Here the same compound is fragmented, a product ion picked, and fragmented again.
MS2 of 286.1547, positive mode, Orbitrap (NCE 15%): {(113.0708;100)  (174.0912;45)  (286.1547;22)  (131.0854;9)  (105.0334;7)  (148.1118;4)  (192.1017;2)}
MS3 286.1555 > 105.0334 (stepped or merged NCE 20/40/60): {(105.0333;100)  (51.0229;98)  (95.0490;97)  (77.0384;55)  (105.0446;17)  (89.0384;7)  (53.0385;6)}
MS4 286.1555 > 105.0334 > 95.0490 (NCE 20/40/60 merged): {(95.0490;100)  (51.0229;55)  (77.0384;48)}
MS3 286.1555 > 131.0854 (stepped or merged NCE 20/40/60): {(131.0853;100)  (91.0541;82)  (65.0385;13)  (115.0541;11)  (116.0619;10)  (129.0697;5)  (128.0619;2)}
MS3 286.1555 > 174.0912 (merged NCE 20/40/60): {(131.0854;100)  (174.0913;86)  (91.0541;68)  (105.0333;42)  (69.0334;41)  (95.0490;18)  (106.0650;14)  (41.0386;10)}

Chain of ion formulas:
C16H20N3O2+ -(C6H9N3O2)-> C10H11+
C16H20N3O2+ -(C5H8N2O)-> C11H12NO+
Adduct	[M+H]+
Formula	C16H19N3O2
Smiles	Cc1cc(CNC(=O)N2CCCC2c2ccccc2)no1
